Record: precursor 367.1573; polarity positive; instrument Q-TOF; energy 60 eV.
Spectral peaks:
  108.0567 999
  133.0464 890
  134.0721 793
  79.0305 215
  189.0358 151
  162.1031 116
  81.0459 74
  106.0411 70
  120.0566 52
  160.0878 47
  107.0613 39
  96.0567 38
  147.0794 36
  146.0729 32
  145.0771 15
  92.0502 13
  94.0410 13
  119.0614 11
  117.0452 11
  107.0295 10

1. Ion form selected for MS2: [M+H]+
2. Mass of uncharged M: 366.1492
3. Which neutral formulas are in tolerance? C20H19FN4O2 (+2.2 ppm), C10H25F2N4O6P (+5.6 ppm), C15H27F5S2 (+7.1 ppm), C11H22F4N4O5 (-7.1 ppm); 88 CHNOPSFCl formulas within 10 ppm
4. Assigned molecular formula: C20H19FN4O2
5. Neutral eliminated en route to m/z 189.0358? C9H14N4
6. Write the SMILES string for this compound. n1cccnc1N1CCC(NC(=O)c2ccc(-c3ccccc3F)o2)CC1
